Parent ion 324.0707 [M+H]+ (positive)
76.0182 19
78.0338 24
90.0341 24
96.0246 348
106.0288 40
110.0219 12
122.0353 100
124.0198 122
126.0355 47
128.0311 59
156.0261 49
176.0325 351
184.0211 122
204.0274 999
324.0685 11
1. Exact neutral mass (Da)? 323.0630
2. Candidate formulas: C13H8F3N5O2 (+1.3 ppm), C11H13N7OS2 (+3.5 ppm), C9H16F3NO6S (-5.0 ppm), C8H15F2NO10 (-9.2 ppm); 76 CHNOPSFCl formulas within 10 ppm
3. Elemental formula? C13H8F3N5O2
4. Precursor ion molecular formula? C13H9F3N5O2+
5. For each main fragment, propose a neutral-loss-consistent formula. 176.0325 C7H5F3NO+, 128.0311 C6H4F2N+, 106.0288 C6H4NO+
6. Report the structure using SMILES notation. FC(F)(F)COc1ncccc1-c1nc(-c2cnccn2)no1
7. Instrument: Bruker timsTOF Pro 2
8. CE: 40 eV
9. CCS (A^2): 159.1
